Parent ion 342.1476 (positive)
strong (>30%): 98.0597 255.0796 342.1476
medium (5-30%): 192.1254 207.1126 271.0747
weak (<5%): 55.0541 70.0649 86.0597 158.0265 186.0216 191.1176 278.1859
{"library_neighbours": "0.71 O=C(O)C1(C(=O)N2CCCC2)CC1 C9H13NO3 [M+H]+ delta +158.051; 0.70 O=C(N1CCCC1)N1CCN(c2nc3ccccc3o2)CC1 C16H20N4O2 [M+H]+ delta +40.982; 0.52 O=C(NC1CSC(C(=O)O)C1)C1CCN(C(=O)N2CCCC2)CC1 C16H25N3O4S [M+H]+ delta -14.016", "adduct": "[M+H]+", "formula": "C15H23N3O4S", "smiles": "Cc1c(S(=O)(=O)N2CCOCC2)cc(C(=O)N2CCCC2)n1C", "name": "4-{[1,2-DIMETHYL-5-(PYRROLIDINE-1-CARBONYL)-1H-PYRROL-3-YL]SULFONYL}MORPHOLINE", "instrument": "Orbitrap ID-X", "collision_energy": "NCE 20%"}
